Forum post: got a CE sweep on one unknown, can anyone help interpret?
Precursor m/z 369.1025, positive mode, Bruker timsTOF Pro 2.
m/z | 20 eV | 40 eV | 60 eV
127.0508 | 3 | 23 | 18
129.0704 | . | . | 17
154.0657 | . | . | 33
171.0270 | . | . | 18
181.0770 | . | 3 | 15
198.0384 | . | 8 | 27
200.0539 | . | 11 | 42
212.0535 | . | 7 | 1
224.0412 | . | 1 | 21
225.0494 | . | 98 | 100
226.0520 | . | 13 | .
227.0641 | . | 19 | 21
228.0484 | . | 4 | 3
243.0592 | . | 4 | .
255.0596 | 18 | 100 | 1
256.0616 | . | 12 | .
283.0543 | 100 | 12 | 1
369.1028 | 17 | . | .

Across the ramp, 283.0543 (C15H11N2O2S+) is the base peak at the low end and 225.0494 (C13H9N2S+) at the high end.
Name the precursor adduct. [M+H]+
Empirical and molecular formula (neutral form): C18H16N4O3S
Annotated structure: Cc1ccc(-c2csc3ncnc(OCC(=O)N4CCNC4=O)c23)cc1
Molecule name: 1-(2-{[5-(4-methylphenyl)thieno[2,3-d]pyrimidin-4-yl]oxy}acetyl)imidazolidin-2-one
